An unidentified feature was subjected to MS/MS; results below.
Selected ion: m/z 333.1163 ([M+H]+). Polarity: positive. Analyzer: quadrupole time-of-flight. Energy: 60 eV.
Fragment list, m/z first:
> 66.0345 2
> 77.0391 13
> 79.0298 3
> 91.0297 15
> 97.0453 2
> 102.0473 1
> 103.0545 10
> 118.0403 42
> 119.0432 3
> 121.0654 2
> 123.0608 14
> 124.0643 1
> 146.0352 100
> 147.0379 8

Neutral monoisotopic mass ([M+H]+): 333.1163 - 1.0073 = 332.1090 Da
With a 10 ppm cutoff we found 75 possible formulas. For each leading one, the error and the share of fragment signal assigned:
C9H14F2N10S -0.4 ppm, 100%
C16H14F2N4O2 +1.6 ppm, 100%
C13H15F3N4O3 -1.8 ppm, 100%
C11H15ClF2N8 +4.2 ppm, 100%
The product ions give C16H14F2N4O2 and C9H14F2N10S the same support; formula: C16H14F2N4O2 (+1.6 ppm, RDBE 11).
Annotated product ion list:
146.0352 C7H4N3O+, loss of C9H11F2NO
123.0608 C8H8F+, loss of C8H7FN4O2
118.0403 C6H4N3+, loss of C10H11F2NO2
103.0545 C8H7+, loss of C8H8F2N4O2
77.0391 C6H5+, loss of C10H10F2N4O2; phenyl
Candidate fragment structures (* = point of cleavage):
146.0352 *C(=O)c1cnn2cccnc12
118.0403 *c1cnn2cccnc12
103.0545 *Cc1cc(C)ccc1*
The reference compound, Cc1ccc(OC(F)F)c(CNC(=O)c2cnn3cccnc23)c1, has the formula C16H14F2N4O2.
